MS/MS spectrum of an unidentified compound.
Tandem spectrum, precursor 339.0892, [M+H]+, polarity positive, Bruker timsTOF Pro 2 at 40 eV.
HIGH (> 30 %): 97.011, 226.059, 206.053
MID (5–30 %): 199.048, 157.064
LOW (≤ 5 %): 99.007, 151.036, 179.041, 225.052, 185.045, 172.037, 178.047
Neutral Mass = 338.0813
Formula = C15H13F3N4S
Groups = secondary amine, benzene ring, thiophene, trifluoromethyl
Name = [(thiophen-3-yl)methyl][(4H-1,2,4-triazol-3-yl)[3-(trifluoromethyl)phenyl]methyl]amine
Smiles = FC(F)(F)c1cccc(C(NCc2ccsc2)c2nnc[nH]2)c1
